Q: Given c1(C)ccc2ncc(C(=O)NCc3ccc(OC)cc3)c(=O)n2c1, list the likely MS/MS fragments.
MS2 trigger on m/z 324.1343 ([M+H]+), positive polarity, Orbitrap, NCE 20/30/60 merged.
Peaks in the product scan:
110.0598,150;119.0602,46;121.0646,999;136.0755,127;137.0707,45;161.0709,124;189.0657,178;324.1337,611
